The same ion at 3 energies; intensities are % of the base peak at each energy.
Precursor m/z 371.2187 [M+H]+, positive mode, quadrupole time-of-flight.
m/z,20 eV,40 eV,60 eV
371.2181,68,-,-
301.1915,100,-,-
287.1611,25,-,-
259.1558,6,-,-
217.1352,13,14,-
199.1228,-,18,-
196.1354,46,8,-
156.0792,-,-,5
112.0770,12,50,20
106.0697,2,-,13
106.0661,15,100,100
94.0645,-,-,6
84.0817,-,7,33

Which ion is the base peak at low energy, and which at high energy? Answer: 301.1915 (C18H25N2O2+) and 106.0661 (C7H8N+), respectively.
Give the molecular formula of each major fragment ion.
301.1915 C18H25N2O2+, 287.1611 C14H19N6O+, 217.1352 C13H17N2O+, 199.1228 C13H15N2+, 196.1354 C11H18NO2+, 112.0770 C6H10NO+, 106.0661 C7H8N+, 84.0817 C5H10N+
Which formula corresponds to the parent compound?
C19H26N6O2
Top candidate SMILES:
CC(C)(C)C(=O)N1CCC(C(=O)Nc2ccc(Cc3nnn[nH]3)cc2)CC1
